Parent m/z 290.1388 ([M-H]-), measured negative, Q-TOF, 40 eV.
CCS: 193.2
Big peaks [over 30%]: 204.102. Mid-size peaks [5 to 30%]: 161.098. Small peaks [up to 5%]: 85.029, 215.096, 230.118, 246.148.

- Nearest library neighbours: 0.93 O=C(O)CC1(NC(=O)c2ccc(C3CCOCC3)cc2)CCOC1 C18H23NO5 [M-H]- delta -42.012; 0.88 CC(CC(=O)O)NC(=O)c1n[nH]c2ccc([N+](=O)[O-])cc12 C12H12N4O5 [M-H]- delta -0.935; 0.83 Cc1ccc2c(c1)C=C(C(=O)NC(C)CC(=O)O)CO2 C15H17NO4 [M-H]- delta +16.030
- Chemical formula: C16H21NO4
- Composition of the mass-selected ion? C16H20NO4-
- Peak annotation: 204.102 C12H14NO2-; 161.098 C11H13O-
- Sum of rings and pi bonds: 7
- Elucidated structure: CC(CC(=O)O)NC(=O)c1ccc(C2CCOCC2)cc1
